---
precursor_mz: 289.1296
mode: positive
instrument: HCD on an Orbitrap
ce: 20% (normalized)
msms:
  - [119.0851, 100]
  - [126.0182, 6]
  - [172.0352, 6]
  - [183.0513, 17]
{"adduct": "[M+H]+", "candidate_formulas": "C14H16N4O3 (+0.3 ppm), C10H21FO8 (+1.0 ppm), C14H24O2S2 (+1.9 ppm), C8H17N8O2P (+3.9 ppm); 15 CHNOPSFCl formulas within 5 ppm", "formula": "C14H16N4O3", "groups": "carboxylic acid; amide; benzene ring", "smiles": "Cc1cccc(C)c1CNC(=O)c1cn(CC(=O)O)nn1"}
